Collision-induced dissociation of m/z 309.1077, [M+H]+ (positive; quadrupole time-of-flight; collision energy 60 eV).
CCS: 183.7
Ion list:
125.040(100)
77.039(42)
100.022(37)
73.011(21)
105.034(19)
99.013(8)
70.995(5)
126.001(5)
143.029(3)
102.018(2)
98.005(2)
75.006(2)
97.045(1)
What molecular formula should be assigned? C15H17FN2O2S
Propose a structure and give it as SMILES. Cc1ncsc1C(=O)NCc1ccc(OC(C)C)c(F)c1
